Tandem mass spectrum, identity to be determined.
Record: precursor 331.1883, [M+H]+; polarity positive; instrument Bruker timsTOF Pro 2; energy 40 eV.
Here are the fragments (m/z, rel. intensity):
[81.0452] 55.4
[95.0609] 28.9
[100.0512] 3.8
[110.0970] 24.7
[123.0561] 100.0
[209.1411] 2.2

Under [M+H]+, neutral M equals 331.1883 - 1.0073 = 330.1810 Da.
38 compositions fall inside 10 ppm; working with C16H22N6O2 (+1.8 ppm; RDBE 9).
Candidate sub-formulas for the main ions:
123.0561 C6H7N2O+, loss of C10H16N4O
110.0970 C7H12N+, loss of C9H11N5O2
100.0512 C3H6N3O+, loss of C13H17N3O
95.0609 C5H7N2+, loss of C11H16N4O2
81.0452 C4H5N2+, loss of C12H18N4O2
Substructures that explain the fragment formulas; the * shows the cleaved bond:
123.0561 *C(=O)CCc1c[nH]cn1
110.0970 *C1C(C2CC2)CCN1*
100.0512 *c1n[nH]c(=O)n1C
95.0609 *CCc1c[nH]cn1
Conclusion: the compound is Cn1c(C2C(C3CC3)CCN2C(=O)CCc2c[nH]cn2)n[nH]c1=O, formula C16H22N6O2.
